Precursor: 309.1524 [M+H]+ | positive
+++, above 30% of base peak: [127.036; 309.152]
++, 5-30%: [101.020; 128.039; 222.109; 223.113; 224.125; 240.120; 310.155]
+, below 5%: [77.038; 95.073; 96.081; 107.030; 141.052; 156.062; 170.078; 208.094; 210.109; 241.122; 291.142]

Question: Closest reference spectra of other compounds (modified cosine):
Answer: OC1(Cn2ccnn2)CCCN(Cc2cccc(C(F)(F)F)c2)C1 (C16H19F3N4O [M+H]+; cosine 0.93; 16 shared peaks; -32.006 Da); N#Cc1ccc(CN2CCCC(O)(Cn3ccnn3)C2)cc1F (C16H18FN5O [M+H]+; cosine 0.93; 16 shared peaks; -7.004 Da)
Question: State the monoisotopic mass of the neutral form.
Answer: 308.1449
Question: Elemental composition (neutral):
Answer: C15H18F2N4O
Question: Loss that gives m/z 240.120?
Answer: C2H3N3
Question: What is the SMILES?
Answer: OC1(Cn2ccnn2)CCCN(Cc2cccc(F)c2F)C1
Question: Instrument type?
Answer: Bruker timsTOF Pro 2
Question: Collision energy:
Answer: 20/40/60 eV combined
Question: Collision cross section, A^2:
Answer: 162.6
